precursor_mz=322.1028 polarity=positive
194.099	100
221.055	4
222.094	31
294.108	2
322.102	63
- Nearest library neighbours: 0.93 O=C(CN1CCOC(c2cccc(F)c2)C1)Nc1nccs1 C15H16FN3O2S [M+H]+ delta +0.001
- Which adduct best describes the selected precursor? [M+H]+
- Formula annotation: C15H16FN3O2S
- Which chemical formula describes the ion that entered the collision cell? C15H17FN3O2S+
- Number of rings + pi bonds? 9
- Propose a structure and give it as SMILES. O=C(CN1CCOC(c2ccccc2F)C1)Nc1nccs1
- Instrument: Bruker timsTOF Pro 2
- Which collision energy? 20 eV
- CCS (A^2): 174.0
